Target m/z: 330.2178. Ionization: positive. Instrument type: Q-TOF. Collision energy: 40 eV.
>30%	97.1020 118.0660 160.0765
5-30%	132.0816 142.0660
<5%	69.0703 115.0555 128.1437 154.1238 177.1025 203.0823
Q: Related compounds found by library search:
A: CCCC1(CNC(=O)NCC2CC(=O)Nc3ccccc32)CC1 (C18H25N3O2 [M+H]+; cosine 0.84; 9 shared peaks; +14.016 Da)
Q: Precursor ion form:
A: [M+H]+
Q: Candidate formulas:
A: C19H27N3O2 (+0.6 ppm), C16H31ClF3N (+2.5 ppm), C11H28FN5O5 (+9.3 ppm), C16H31N3O2S (-9.6 ppm); 19 CHNOPSFCl formulas within 10 ppm
Q: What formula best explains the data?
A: C19H27N3O2
Q: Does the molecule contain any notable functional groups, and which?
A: lactam, urea, benzene ring
Q: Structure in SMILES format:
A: CN(C(=O)NCC1CC(=O)Nc2ccccc21)C1CCCCCC1
